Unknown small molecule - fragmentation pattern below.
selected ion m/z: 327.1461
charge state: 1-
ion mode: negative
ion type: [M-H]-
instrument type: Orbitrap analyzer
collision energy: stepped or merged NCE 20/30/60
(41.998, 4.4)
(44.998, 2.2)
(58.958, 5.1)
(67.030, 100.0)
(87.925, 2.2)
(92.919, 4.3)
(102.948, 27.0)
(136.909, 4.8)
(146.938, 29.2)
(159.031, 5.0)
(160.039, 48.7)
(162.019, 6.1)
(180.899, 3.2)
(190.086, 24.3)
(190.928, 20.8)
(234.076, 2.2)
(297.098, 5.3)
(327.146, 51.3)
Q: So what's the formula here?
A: C17H20N4O3
Q: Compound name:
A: N-[2-(1H-imidazol-1-yl)ethyl]-4,7-dimethoxy-1-methyl-1H-indole-2-carboxamide
Q: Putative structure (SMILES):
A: COc1ccc(OC)c2c1cc(C(=O)NCCn1ccnc1)n2C
